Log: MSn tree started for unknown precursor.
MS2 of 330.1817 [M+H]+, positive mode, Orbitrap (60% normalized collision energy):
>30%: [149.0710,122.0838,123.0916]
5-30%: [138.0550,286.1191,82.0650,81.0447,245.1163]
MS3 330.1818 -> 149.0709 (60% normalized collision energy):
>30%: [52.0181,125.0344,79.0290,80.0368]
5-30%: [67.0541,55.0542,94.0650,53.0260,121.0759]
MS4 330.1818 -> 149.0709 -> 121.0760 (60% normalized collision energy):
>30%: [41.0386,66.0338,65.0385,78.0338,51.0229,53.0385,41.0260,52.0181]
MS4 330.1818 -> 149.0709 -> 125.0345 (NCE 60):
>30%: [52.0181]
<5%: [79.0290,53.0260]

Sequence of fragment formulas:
C18H24N3O3+ -(C10H15NO2)-> C8H9N2O+ -(CO)-> C7H9N2+
Identify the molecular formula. C18H23N3O3
Identify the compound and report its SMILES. COc1ccc(NC(=O)c2cnc3n2CCCC3)cc1OC(C)C
